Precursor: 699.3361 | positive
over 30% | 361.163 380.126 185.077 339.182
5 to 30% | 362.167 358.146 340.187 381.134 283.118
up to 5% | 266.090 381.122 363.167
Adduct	[2M+Na]+
Formula	C19H22N4O2
Smiles	CCC(C)NC(=O)c1ccc(NC(=O)c2ccnc(C3CC3)n2)cc1
Instrument	Bruker timsTOF Pro 2
Collision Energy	stepped 20/40/60 eV
Ccs	277.9
